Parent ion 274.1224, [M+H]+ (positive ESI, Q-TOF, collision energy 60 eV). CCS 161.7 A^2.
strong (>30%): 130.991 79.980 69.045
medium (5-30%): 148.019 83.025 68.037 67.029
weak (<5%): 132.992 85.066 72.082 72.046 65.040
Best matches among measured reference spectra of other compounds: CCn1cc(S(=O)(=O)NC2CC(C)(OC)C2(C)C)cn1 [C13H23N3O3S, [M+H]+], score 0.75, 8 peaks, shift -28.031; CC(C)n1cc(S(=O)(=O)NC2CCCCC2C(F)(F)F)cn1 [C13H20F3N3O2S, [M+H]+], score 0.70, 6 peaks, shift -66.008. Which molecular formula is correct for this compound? C11H19N3O3S. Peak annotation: 130.991 C3H3N2O2S+; 79.980 H2NO2S+; 69.045 C3H5N2+; 68.037 C3H4N2+; 67.029 C3H3N2+. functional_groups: sulfonamide; pyrazole. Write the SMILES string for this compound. CC(C)n1cc(S(=O)(=O)NC2(C)CCOC2)cn1. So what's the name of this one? N-(3-methyloxolan-3-yl)-1-(propan-2-yl)-1H-pyrazole-4-sulfonamide.
